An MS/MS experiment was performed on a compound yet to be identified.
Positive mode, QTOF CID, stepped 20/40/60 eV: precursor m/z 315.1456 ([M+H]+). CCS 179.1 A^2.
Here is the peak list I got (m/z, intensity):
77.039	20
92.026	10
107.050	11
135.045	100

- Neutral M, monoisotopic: 314.1379
- Identify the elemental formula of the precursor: C16H19N4O3+
- Fragment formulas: 135.045 C8H7O2+; 107.050 C7H7O+; 77.039 C6H5+
- Can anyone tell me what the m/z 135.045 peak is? C8H7O2+
- What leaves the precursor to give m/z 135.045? C8H12N4O
- Indicative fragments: 135.045 = methylenedioxybenzyl or methoxybenzoyl, 77.039 = phenyl
- Best-fit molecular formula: C16H18N4O3
- double_bond_equivalents: 10
- Moieties: amide; methoxy; benzene ring; pyrimidine
- What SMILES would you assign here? COc1ccc(C(=O)NCCNC(=O)c2cncnc2C)cc1
